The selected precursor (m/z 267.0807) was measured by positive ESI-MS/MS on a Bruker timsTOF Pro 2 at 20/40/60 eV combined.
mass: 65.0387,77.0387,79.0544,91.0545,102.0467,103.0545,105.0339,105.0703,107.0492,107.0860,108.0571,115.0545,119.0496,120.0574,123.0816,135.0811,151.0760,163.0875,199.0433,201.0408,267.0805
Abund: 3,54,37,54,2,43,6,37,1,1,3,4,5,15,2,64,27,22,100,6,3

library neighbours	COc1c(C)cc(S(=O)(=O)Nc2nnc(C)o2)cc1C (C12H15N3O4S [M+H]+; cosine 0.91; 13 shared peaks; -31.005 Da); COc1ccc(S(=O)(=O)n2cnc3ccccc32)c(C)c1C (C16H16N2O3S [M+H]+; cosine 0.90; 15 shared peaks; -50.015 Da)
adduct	[M+H]+
formula	C12H14N2O3S
fragments	199.0433 C9H11O3S+, 135.0811 C9H11O+, 77.0387 C6H5+
diagnostic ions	91.0545 = benzyl/tropylium, 77.0387 = phenyl
smiles	CCc1cc(S(=O)(=O)n2ccnc2)ccc1OC
